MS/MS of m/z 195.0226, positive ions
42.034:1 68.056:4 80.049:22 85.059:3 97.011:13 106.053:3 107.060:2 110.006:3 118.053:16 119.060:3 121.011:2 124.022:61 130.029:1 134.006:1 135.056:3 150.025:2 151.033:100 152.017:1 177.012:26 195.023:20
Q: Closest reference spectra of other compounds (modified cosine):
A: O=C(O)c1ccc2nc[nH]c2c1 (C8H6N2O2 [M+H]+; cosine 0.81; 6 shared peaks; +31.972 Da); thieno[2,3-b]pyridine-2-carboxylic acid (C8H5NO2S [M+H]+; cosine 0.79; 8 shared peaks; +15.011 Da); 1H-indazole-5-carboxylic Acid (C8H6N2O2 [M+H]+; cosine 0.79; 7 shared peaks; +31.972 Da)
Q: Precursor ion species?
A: [M+H]+
Q: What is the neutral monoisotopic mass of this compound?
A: 194.0150
Q: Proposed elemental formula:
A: C8H6N2O2S
Q: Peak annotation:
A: 177.012 C8H5N2OS+, 151.033 C7H7N2S+
Q: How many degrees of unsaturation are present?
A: 7
Q: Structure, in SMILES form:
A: [nH]1nccc1-c1ccc(C(=O)O)s1
Q: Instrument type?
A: Orbitrap ID-X
Q: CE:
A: NCE 30%
